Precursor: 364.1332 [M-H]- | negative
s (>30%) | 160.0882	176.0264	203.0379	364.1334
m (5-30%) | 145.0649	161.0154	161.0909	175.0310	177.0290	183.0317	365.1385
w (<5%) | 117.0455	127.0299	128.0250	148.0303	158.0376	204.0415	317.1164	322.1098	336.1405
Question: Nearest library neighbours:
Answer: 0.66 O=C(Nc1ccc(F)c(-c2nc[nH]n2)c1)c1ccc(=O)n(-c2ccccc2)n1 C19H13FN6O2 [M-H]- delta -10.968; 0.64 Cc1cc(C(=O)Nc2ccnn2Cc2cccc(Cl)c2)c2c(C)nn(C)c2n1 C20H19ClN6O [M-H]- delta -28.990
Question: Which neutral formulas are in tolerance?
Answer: C18H16FN7O (+1.2 ppm), C10H23N9O2S2 (-3.1 ppm), C10H20F5N7S (-4.5 ppm), C13H19N9O2S (+6.1 ppm); 81 CHNOPSFCl formulas within 10 ppm
Question: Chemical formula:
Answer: C18H16FN7O
Question: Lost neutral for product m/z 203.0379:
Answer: C9H11N3
Question: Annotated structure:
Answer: Cc1cc(C(=O)Nc2ccc(-n3cncn3)c(F)c2)c2c(C)nn(C)c2n1
Question: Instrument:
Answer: Bruker timsTOF Pro 2
Question: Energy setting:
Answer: 40 eV
Question: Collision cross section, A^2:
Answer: 191.3
